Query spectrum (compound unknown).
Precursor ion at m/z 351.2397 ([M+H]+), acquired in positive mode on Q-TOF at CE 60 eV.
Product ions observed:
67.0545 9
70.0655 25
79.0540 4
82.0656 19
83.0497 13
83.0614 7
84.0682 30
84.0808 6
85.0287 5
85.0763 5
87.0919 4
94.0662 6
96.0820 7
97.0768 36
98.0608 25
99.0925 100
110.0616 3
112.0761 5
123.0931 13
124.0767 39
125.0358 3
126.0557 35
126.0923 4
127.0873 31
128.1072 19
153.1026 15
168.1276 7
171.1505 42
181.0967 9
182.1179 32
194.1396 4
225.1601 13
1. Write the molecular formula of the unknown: C18H30N4O3
2. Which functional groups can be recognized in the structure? amide, tertiary amine, piperazine
3. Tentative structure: CC(C)(C)c1noc(CCC(=O)N2CCN(CC3CCOC3)CC2)n1
4. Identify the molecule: 3-(3-tert-butyl-1,2,4-oxadiazol-5-yl)-1-{4-[(oxolan-3-yl)methyl]piperazin-1-yl}propan-1-one
